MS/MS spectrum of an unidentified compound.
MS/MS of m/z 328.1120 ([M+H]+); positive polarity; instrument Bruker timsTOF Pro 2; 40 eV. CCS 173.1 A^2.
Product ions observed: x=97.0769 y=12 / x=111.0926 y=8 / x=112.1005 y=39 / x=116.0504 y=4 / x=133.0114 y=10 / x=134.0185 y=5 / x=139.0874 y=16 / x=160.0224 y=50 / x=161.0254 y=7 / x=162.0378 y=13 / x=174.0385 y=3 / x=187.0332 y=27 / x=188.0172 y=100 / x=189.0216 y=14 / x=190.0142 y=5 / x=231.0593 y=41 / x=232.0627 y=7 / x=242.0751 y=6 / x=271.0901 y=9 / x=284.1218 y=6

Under [M+H]+, neutral M equals 328.1120 - 1.0073 = 327.1047 Da.
Mass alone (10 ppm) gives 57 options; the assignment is C17H17N3O2S, error +1.8 ppm, RDBE 11.
The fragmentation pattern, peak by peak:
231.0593 C12H11N2OS+, loss of C5H7NO
188.0172 C10H6NOS+, loss of C7H12N2O
187.0332 C10H7N2S+, loss of C7H11NO2
162.0378 C9H8NS+, loss of C8H10N2O2
160.0224 C9H6NS+, loss of C8H12N2O2
139.0874 C7H11N2O+, loss of C10H7NOS
112.1005 C6H12N2+, loss of C11H6NO2S
Formula C17H17N3O2S - structure O=C(c1nc(-c2ccccc2)cs1)N1CCN(C2CC2)C(=O)C1.
